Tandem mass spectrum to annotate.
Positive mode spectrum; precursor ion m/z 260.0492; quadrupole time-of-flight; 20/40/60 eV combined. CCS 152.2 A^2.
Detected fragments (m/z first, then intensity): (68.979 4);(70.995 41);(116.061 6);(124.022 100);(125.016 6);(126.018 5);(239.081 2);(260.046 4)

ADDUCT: [M+H-CH3OH]+
FORMULA: C13H13N3O3S
NAME: 3-{[2-(1-methoxyethyl)-1,3-thiazol-4-yl]methyl}-2H,3H-[1,3]oxazolo[4,5-b]pyridin-2-one
SMILES: n1c(Cn2c(=O)oc3cccnc32)csc1C(C)OC
